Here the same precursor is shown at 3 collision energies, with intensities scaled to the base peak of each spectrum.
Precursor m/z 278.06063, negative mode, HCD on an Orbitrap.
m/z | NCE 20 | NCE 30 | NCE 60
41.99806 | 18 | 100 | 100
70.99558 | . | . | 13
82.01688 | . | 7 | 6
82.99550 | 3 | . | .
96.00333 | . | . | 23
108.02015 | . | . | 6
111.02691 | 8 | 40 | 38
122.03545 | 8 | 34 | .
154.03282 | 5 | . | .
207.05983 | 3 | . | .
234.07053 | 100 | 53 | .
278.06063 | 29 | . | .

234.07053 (C11H12N3OS-) dominates at low energy and 41.99806 (CNO-) at high energy.
What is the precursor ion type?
[M-H]-
Main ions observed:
234.07053 C11H12N3OS-, 122.03545 C5H4N3O-, 111.02691 C6H7S-, 96.00333 C5H4S-, 41.99806 CNO-
Give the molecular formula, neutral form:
C12H13N3O3S
Tentative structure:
Cc1cc(C(=O)Nc2cnn(CC(=O)O)c2)sc1C
